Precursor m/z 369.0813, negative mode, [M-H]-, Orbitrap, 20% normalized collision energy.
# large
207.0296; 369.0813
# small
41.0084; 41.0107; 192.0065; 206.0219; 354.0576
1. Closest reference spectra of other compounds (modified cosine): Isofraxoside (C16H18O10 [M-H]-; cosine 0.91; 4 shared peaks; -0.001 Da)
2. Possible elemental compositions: C12H20ClFN4O4S (+2.1 ppm), C10H22ClF3N4OS2 (+2.7 ppm), C14H11FN10S (+3.5 ppm), C16H18O10 (-3.8 ppm), C12H22N2O7S2 (+4.7 ppm); 74 CHNOPSFCl formulas within 5 ppm
3. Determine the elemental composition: C16H18O10
4. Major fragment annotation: 207.0296 C10H7O5-
5. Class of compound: Coumarin glycosides
6. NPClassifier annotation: Shikimates and Phenylpropanoids / Coumarins / Simple coumarins
7. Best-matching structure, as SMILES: COc1cc2ccc(=O)oc2c(OC2OC(CO)C(O)C(O)C2O)c1O
8. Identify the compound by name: Fraxin
9. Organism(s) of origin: Fraxinus ornus, Fraxinus longicuspis, Fraxinus excelsior and others
